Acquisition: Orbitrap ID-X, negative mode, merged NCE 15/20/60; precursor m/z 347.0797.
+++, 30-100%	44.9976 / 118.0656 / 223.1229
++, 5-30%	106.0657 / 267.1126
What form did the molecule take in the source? [M+Cl]-. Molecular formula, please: C17H16N2O4. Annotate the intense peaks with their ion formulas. 267.1126 C16H15N2O2-, 223.1229 C15H15N2-, 118.0656 C8H8N-, 106.0657 C7H8N-, 44.9976 CHO2-. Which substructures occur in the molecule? carbamate; benzene ring. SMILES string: O=C(Nc1ccccc1)OCC1CN(c2ccccc2)C(=O)O1.
